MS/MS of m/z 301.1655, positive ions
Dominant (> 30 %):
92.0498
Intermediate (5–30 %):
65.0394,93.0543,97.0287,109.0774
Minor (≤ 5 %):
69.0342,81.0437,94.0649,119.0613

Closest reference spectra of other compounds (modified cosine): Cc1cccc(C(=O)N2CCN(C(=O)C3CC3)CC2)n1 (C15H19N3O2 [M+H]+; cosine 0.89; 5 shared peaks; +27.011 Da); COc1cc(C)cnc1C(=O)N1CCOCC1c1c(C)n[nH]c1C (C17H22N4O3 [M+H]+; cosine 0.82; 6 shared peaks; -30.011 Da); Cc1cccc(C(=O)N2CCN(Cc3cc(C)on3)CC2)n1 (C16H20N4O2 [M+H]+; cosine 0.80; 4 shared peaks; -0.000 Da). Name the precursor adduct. [M+H]+. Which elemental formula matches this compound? C16H20N4O2. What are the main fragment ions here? 109.0774 C6H9N2+, 97.0287 C5H5O2+, 92.0498 C6H6N+. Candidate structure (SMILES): CCn1cc(C2OCCC2C(=O)NCc2ccccn2)cn1. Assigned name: (2S,3S)-2-(1-ethyl-1H-pyrazol-4-yl)-N-[(pyridin-2-yl)methyl]oxolane-3-carboxamide. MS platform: Bruker timsTOF Pro 2. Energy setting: 60 eV. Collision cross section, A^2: 174.5.
